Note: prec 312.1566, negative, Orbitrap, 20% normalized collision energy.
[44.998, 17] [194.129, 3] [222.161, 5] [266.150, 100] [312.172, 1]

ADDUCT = [M+HCOO]-
CANDIDATE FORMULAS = C13H21N3O3 (+0.4 ppm), C11H23F2N3S (+1.2 ppm), C8H22ClN7O (+3.6 ppm), C10H22FN3O4 (-3.9 ppm), C7H22N7O2P (+4.3 ppm)
FORMULA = C13H21N3O3
SMILES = CCN(CCO)c1cc(C(C)(C)C)nc(C(=O)O)n1
